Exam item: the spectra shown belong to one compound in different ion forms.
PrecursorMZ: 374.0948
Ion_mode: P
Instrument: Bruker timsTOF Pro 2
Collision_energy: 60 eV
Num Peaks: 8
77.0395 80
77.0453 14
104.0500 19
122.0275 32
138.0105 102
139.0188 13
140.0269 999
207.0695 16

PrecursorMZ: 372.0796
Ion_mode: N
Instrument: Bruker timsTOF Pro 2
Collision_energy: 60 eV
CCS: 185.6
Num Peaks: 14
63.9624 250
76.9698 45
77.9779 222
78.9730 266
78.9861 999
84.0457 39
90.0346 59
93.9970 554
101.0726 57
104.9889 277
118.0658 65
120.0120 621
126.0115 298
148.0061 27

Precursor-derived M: 373.0875 from 374.0948 as [M+H]+; 373.0869 from 372.0796 as [M-H]-.
{"formula": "C15H20ClN3O4S", "fragments": "from the [M+H]+ precursor, 140.0269 C7H7ClN+; 138.0105 C7H5ClN+; 122.0275 C3H8NO2S+; 77.0395 C6H5+", "smiles": "c1ccc(Cl)c(N2CCC(N(C)C(=O)C(C)NS(C)(=O)=O)C2=O)c1", "name": "N-[1-(2-chlorophenyl)-2-oxopyrrolidin-3-yl]-2-methanesulfonamido-N-methylpropanamide"}
